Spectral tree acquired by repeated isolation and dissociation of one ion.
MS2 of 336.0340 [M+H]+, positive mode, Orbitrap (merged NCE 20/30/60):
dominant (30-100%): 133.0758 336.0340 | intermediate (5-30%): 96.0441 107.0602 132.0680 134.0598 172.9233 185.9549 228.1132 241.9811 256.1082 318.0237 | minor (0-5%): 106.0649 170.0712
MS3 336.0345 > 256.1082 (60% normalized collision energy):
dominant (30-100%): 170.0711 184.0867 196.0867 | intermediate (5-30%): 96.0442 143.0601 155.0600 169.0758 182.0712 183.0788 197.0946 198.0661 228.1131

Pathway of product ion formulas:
C14H15BrN3O2+ -(BrH)-> C14H14N3O2+
formula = C14H14BrN3O2
smiles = CN(C(=O)c1ccc(Br)o1)C1CN(c2ccccn2)C1
